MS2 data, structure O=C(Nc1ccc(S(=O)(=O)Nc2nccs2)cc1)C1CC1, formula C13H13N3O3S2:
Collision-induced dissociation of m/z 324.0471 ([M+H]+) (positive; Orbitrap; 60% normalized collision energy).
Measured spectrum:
Strong [> 30 %]: [69.0333 [C4H5O+] 65.0384 108.0442 92.0492 [C6H6N+] 117.0571 [C8H7N+] 156.0113 [C6H6NO2S+] 160.0757 [C10H10NO+]]
Medium [5–30 %]: [101.0166 [C3H5N2S+] 100.0087 [C3H4N2S+] 93.0333 132.0806 [C9H10N+] 131.0728 [C9H9N+]]
